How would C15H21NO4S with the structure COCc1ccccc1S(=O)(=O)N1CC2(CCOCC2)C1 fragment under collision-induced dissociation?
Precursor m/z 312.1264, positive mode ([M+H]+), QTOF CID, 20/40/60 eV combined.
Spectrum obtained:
s, above 30% of base peak | 91.055 [C7H7+] 182.028 [C8H8NO2S+] 185.027 [C8H9O3S+]
m, 5-30% | 77.039 [C6H5+] 79.055 [C6H7+] 81.070 [C6H9+] 93.070 [C7H9+] 109.011 [C6H5S+] 111.081 [C7H11O+] 125.006 [C6H5OS+] 134.006 [C7H4NS+] 153.001 [C7H5O2S+] 155.017 [C7H7O2S+] 170.028 [C7H8NO2S+] 280.101 [C14H18NO3S+] 312.127 [C15H22NO4S+]
